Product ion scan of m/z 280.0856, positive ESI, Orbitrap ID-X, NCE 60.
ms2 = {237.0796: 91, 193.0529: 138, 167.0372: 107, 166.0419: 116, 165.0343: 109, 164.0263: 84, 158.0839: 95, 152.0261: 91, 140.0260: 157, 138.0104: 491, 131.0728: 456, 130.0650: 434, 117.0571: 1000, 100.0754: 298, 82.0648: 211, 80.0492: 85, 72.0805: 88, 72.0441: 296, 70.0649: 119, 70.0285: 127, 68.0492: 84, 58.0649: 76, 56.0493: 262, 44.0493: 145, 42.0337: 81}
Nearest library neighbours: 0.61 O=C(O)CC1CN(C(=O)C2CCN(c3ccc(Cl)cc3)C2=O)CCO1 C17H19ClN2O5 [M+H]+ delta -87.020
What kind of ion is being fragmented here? [M+H]+
Which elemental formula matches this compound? C13H14ClN3O2
Key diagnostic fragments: 100.0754 = methylene-morpholinium
Name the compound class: Benzene and substituted derivatives / Halobenzenes
Name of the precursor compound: Imepitoin
Connectivity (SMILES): O=C1N=C(N2CCOCC2)CN1c1ccc(Cl)cc1
